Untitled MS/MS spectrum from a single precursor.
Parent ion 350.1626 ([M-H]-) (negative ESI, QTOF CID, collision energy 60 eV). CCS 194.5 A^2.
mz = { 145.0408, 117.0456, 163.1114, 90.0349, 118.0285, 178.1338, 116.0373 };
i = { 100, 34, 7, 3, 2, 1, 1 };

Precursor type [M-H]-; M(neutral) = 350.1626 + 1.0073 = 351.1699 Da.
Taking C19H21N5O2 from the 40 candidates at 10 ppm (+1.0 ppm error, RDBE 12).
Breaking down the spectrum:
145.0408 C8H5N2O-, loss of C11H15N3O
117.0456 C7H5N2-, loss of C12H15N3O2
90.0349 C6H4N-, loss of C13H16N4O2
Possible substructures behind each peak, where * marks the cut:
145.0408 *c1n[nH]c2ccccc2c1=O
These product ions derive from c1ccc2c(=O)c(C(=O)Nc3cc(C4CCCCC4)nn3C)n[nH]c2c1, molecular formula C19H21N5O2.
